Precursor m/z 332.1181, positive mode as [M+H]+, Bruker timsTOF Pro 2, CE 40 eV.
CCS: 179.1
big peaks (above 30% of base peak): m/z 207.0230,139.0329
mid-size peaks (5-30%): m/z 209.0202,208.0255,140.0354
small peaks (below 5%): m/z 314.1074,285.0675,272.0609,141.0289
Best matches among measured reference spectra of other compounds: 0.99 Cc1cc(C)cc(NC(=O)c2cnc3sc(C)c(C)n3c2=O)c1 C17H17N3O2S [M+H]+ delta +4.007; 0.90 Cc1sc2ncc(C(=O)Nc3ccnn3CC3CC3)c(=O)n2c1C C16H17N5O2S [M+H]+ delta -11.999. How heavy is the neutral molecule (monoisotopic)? 331.1103. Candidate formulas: C15H23ClNO3P (+1.3 ppm), C9H16F3N5O5 (+1.4 ppm), C15H17N5O2S (+1.6 ppm); 57 CHNOPSFCl formulas within 10 ppm. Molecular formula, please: C15H17N5O2S. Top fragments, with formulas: 314.1074 C15H16N5OS+, 207.0230 C9H7N2O2S+, 139.0329 C6H7N2S+. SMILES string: CCCc1cc(NC(=O)c2cnc3sc(C)c(C)n3c2=O)n[nH]1. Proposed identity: 2,3-dimethyl-5-oxo-N-(5-propyl-1H-pyrazol-3-yl)-5H-[1,3]thiazolo[3,2-a]pyrimidine-6-carboxamide.
